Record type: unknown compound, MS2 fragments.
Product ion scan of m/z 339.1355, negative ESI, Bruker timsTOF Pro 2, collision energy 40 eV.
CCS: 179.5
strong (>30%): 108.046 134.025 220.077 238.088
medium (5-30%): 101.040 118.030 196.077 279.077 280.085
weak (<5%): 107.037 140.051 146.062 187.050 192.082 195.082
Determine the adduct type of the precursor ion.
[M-H]-
Composition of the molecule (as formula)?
C19H20N2O4
Please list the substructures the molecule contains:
amide; phenol; carbamate; benzene ring
Best-matching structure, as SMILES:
O=C(Nc1ccccc1O)C(Cc1ccccc1)N1CCCOC1=O
